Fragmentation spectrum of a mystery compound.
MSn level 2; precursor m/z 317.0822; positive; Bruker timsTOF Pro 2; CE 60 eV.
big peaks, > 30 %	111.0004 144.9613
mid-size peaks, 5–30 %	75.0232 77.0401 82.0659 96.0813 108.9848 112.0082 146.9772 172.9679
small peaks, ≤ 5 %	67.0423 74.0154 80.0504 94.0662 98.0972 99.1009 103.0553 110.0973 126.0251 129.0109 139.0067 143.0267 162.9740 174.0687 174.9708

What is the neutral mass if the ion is [M+H]+? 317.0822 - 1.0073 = 316.0749 Da.
Within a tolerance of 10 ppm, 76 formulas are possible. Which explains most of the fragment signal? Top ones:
C8H15F2N4O5P +0.4 ppm, 87%
C14H18Cl2N2O2 +1.2 ppm, 94%
C13H18ClN2O3P +1.8 ppm, 94%
Result: C14H18Cl2N2O2 (+1.2 ppm, RDBE 6). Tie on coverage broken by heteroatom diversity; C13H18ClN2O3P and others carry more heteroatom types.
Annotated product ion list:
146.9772 C6H5Cl2+, loss of C8H14N2O2
144.9613 C6H3Cl2+, loss of C8H16N2O2
112.0082 C6H5Cl+, loss of C8H14ClN2O2
111.0004 C6H4Cl+, loss of C8H15ClN2O2
108.9848 C6H2Cl+, loss of C8H17ClN2O2
With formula C14H18Cl2N2O2, the structure that explains the spectrum is Clc1ccc(Cl)cc1OCC(=O)N1CCC(N)CC1C.
